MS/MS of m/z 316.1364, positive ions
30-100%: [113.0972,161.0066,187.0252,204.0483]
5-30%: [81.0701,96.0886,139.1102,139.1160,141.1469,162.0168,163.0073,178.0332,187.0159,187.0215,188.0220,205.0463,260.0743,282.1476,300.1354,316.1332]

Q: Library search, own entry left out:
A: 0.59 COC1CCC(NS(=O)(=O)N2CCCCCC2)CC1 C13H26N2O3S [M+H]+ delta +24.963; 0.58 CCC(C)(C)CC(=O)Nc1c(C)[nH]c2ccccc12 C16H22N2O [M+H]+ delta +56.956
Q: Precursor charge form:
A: [M+H]+
Q: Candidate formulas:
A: C18H21NO2S (-0.6 ppm), C9H23FN5O2PS (-0.9 ppm), C16H15F2N5 (-1.4 ppm), C18H18FNO3 (+6.5 ppm), C15H23Cl2N3 (+7.0 ppm); 40 CHNOPSFCl formulas within 10 ppm
Q: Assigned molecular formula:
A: C18H21NO2S
Q: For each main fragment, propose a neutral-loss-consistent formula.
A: 260.0743 C14H14NO2S+, 204.0483 C11H10NOS+, 187.0215 C11H7OS+, 178.0332 C9H8NOS+, 163.0073 C8H5NOS+, 161.0066 C9H5OS+, 113.0972 C7H13O+, 81.0701 C6H9+
Q: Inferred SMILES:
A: CC1(C)CC(NC(=O)c2cscc2-c2ccccc2)CCO1
Q: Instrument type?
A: Bruker timsTOF Pro 2
Q: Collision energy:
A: 20 eV
Q: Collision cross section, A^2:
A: 168.0
